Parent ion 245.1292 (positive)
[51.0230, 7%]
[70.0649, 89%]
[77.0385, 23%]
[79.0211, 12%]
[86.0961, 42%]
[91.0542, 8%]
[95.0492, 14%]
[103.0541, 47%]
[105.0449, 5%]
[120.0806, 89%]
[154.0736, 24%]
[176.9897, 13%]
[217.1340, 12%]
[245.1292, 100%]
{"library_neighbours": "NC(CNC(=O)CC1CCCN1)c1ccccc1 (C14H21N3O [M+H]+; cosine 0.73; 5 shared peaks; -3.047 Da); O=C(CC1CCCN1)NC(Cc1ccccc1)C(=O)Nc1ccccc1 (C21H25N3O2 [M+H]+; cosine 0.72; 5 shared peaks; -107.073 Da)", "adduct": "[M+H]+", "neutral_mass": "244.1212", "formula": "C14H16N2O2", "neutral_losses": "CO (carbon monoxide) to 217.1340", "diagnostic_ions": "120.0806 = phenylalanine immonium, 91.0542 = benzyl/tropylium, 77.0385 = phenyl, 70.0649 = pyrrolinium (proline/pyrrolidine immonium)", "class": "Organic acids and derivatives > Carboxylic acids and derivatives > Amino acids, peptides, and analogues", "np_class": "Amino acids and Peptides > Small peptides > Dipeptides", "smiles": "c1cccc(CC2NC(=O)C3CCCN3C2=O)c1", "instrument": "Orbitrap ID-X, MSn scans merged into one pseudo-MS2", "collision_energy": "stepped or merged NCE 20/30/40/60"}
